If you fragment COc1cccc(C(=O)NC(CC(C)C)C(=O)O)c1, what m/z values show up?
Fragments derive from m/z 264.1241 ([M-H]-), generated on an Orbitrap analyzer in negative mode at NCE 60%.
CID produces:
mz 41.9979; height 28; label CNO-
mz 66.0341; height 21; label C4H4N-
mz 82.0654; height 32; label C5H8N-
mz 92.0259; height 100; label C6H4O-
mz 95.0129; height 12; label C5H3O2-
mz 108.0208; height 25
mz 121.0284; height 36; label C7H5O2-
mz 162.0546; height 20; label C9H8NO2-
